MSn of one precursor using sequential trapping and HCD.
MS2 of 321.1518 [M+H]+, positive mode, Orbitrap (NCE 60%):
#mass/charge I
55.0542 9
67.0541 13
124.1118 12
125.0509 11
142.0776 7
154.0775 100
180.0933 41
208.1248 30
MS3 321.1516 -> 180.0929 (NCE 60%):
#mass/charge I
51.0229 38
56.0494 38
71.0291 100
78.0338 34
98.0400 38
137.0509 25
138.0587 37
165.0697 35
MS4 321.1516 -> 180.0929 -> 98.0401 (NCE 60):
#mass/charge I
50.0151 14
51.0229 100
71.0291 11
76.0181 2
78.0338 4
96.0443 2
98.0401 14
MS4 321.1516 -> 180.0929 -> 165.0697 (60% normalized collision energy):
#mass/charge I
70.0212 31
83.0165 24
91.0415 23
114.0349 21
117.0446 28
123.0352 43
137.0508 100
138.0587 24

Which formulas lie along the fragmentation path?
C16H19F2N4O+ -(C7H8FNO)-> C9H11FN3+ -(C4H6N2)-> C5H5FN+
C16H19F2N4O+ -(C7H8FNO)-> C9H11FN3+ -(CH3)-> C8H8FN3+
- Empirical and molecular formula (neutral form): C16H18F2N4O
- In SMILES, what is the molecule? CCc1ncnc(N2CCC(COc3ccc(F)cn3)C2)c1F
